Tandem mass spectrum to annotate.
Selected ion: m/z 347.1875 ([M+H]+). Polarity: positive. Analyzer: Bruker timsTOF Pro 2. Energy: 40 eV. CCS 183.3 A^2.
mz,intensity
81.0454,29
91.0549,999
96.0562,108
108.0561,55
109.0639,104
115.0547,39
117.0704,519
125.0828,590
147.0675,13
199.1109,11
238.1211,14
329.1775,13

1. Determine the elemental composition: C21H22N4O
2. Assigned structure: Nc1ccnc(CNC(=O)C(Cc2ccccc2)Cc2ccccc2)n1
